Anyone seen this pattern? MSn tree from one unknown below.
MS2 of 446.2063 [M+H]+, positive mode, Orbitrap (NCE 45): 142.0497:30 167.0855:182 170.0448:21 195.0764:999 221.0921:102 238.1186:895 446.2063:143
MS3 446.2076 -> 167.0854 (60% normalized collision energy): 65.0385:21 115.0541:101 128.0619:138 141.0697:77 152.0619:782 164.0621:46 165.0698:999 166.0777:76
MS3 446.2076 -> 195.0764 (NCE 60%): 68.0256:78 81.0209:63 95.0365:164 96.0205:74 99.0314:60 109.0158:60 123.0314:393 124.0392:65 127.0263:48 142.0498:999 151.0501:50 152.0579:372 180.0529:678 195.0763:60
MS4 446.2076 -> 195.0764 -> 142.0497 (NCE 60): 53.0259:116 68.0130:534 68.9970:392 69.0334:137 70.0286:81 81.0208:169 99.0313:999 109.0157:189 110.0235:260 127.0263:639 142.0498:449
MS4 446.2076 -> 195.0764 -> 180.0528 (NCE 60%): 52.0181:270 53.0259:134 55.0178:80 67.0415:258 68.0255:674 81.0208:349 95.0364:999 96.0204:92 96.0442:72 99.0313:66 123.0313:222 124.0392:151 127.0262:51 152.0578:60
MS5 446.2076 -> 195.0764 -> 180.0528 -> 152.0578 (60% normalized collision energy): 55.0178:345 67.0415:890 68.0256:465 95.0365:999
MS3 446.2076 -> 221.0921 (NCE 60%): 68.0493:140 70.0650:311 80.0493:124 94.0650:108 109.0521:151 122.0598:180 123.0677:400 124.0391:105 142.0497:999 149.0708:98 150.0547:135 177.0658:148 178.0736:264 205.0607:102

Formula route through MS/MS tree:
C26H28N3O4+ -(C13H17N3O4)-> C13H11+
C26H28N3O4+ -(C17H17NO)-> C9H11N2O3+ -(C3H3N)-> C6H8NO3+
C26H28N3O4+ -(C17H17NO)-> C9H11N2O3+ -(CH3)-> C8H8N2O3+ -(CO)-> C7H8N2O2+
C26H28N3O4+ -(C15H15NO)-> C11H13N2O3+
1. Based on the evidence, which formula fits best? C26H27N3O4
2. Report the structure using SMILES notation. COc1cn2c(cc1=O)C(=O)N(CCNC(=O)CC(c1ccccc1)c1ccccc1)CC2
